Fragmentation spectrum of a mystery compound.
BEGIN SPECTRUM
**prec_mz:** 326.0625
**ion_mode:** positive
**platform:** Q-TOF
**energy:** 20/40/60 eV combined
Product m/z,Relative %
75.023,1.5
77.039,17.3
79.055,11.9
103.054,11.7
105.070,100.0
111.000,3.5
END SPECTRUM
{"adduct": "[M+H]+", "neutral_mass": "325.0539", "fragments": "111.000 C6H4Cl+, 105.070 C8H9+, 103.054 C8H7+, 79.055 C6H7+, 77.039 C6H5+", "formula": "C15H16ClNO3S", "rdbe": "8", "groups": "methoxy, sulfonamide, benzene ring, aryl chloride", "smiles": "C(CNS(=O)(=O)c1cc(Cl)ccc1OC)c1ccccc1"}
